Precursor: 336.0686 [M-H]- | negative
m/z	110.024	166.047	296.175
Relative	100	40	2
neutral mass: 337.0762
candidate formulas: C16H13F2NO5 (-0.9 ppm), C17H14F3NOS (+3.1 ppm), C9H11ClF3N9 (-5.7 ppm), C22H11NO3 (+5.9 ppm), C20H13F2NS (+6.5 ppm); 89 CHNOPSFCl formulas within 10 ppm
formula: C16H13F2NO5
fragments: 166.047 C9H6F2N-; 110.024 C5H4NO2-
rdbe: 10
smiles: O=C(O)c1coc(C(=O)NC2CCOC2c2ccc(F)c(F)c2)c1
name: 5-{[2-(3,4-difluorophenyl)oxolan-3-yl]carbamoyl}furan-3-carboxylic acid
instrument: Bruker timsTOF Pro 2
collision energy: 40 eV
ccs: 193.3
